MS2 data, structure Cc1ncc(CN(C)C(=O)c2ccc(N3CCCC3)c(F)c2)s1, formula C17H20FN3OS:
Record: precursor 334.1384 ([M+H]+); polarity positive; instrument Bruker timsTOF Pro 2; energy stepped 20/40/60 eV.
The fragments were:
Abundant: 192.0828 [C11H11FNO+] / 334.1389 [C17H21FN3OS+]
Less abundant: 112.0219 [C5H6NS+] / 122.0405 [C7H5FN+] / 164.0877 [C10H11FN+]
Low abundance: 95.0295 [C6H4F+] / 109.0450 [C7H6F+] / 116.0497 [C8H6N+] / 144.0815 / 150.0357 [C8H5FNO+] / 221.1088 [C12H14FN2O+] / 223.1243 [C12H16FN2O+]
